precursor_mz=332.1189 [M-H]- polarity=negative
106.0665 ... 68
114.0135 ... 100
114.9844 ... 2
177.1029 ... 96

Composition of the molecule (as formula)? C15H19N5O2S
Which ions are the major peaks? 177.1029 C10H13N2O-, 114.0135 C3H4N3S-, 106.0665 C7H8N-
How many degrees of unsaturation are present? 9
Substructure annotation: amide, thioether, benzene ring
Enter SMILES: Cc1ccc(NC(=O)CN(C)C(=O)CSc2nncn2C)cc1
Chemical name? 2-{N-methyl-2-[(4-methyl-4H-1,2,4-triazol-3-yl)sulfanyl]acetamido}-N-(4-methylphenyl)acetamide
Instrument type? Bruker timsTOF Pro 2
Which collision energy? 40 eV
CCS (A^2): 190.2
